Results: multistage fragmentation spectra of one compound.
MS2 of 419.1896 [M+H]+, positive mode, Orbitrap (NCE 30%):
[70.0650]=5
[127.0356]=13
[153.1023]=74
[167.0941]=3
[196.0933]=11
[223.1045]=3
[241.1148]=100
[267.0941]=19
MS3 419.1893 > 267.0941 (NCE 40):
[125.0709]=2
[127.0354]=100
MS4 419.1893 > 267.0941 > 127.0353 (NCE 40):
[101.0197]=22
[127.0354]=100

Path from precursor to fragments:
C21H25F2N4O3+ -(C8H12N2O)-> C13H13F2N2O2+ -(C6H8N2O2)-> C7H5F2+
- Give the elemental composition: C21H24F2N4O3
- Deduced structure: O=C(NCc1noc2c1CCCC2)NC1CCCN(Cc2ccc(F)cc2F)C1=O
